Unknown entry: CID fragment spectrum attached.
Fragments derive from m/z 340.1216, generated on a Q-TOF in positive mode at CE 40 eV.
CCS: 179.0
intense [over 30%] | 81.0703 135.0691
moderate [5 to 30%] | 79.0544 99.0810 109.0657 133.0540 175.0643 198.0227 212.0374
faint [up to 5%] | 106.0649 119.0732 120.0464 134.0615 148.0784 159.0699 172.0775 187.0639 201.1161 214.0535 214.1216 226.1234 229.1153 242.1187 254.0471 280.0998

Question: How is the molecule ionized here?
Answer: [M+H]+
Question: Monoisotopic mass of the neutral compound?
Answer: 339.1140
Question: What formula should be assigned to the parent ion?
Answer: C16H22NO5S+
Question: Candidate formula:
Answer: C16H21NO5S
Question: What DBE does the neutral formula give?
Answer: 7
Question: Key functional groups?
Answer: amide; benzene ring
Question: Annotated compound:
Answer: 4-(5,5-dimethyloxolane-2-carbonyl)-6-methanesulfonyl-3,4-dihydro-2H-1,4-benzoxazine
Question: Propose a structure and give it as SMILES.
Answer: CC1(C)CCC(C(=O)N2CCOc3ccc(S(C)(=O)=O)cc32)O1
